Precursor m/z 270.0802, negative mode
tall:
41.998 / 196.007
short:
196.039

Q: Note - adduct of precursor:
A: [M-H]-
Q: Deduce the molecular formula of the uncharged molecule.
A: C12H17NO4S
Q: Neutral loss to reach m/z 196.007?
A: C4H10O
Q: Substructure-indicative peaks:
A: 41.998 = cyanate
Q: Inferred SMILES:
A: O(C(=O)NC(CC(=O)O)c1ccsc1)C(C)(C)C
Q: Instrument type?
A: Orbitrap ID-X
Q: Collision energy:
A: merged NCE 15/20/60
